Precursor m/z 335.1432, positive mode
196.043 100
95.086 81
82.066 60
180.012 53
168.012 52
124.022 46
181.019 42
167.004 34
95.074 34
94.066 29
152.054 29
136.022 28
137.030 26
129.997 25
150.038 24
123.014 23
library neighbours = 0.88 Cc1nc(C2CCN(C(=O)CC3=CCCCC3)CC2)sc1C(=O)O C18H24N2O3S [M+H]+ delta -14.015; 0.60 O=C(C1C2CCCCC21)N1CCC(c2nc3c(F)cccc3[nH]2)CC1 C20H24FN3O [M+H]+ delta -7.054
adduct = [M+H]+
candidate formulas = C17H22N2O3S (+2.4 ppm), C16H27ClO3S (-3.1 ppm), C11H24F2N2O5S (-4.4 ppm), C11H22ClF3N4O2 (-7.2 ppm); 63 CHNOPSFCl formulas within 10 ppm
formula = C17H22N2O3S
fragments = 196.043 C9H10NO2S+; 180.012 C8H6NO2S+; 168.012 C7H6NO2S+; 95.086 C7H11+; 82.066 C5H8N+
rdbe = 8
groups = carboxylic acid; amide; piperidine; thiazole
smiles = C1C=C(CC(=O)N2CCC(c3ncc(C(=O)O)s3)CC2)CCC1
instrument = Bruker timsTOF Pro 2
collision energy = 60 eV
ccs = 185.2
